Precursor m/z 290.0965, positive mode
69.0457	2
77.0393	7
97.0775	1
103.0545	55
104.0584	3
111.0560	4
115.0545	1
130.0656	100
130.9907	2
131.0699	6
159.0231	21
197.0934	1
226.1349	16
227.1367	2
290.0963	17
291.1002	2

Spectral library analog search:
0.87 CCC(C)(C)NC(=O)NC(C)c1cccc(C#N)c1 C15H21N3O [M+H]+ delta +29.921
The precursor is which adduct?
[M+H-NH3]+
Formulas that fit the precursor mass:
C14H18N4O2S (+2.4 ppm), C13H20ClF5 (-5.2 ppm), C18H20ClFO (-9.5 ppm); 41 CHNOPSFCl formulas within 10 ppm
Candidate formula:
C14H18N4O2S
Write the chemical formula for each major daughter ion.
130.0656 C9H8N+; 103.0545 C8H7+; 77.0393 C6H5+
Which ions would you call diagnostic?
77.0393 = phenyl
Assigned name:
N-[(1R,2R)-1-amino-2,3-dihydro-1H-inden-2-yl]-1-ethyl-1H-pyrazole-5-sulfonamide
Structure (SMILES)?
CCn1nccc1S(=O)(=O)NC1Cc2ccccc2C1N
Instrument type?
Bruker timsTOF Pro 2
Energy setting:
20/40/60 eV combined
Collision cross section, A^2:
158.4
